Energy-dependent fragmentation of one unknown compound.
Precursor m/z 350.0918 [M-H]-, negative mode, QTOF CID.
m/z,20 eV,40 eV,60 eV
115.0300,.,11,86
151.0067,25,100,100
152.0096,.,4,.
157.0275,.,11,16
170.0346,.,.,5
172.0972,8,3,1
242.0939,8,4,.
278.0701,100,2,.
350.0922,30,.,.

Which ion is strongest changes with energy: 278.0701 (C13H13ClN3O2-) at the low end, 151.0067 (C7H4ClN2-) at the high end.
fragments: 278.0701 C13H13ClN3O2-; 151.0067 C7H4ClN2-; 115.0300 C7H3N2-
formula: C16H18ClN3O4
smiles: O=C(O)CCN(CC1CCCO1)C(=O)c1cnn2cccc(Cl)c12
name: 3-(1-{4-chloropyrazolo[1,5-a]pyridin-3-yl}-N-[(oxolan-2-yl)methyl]formamido)propanoic acid
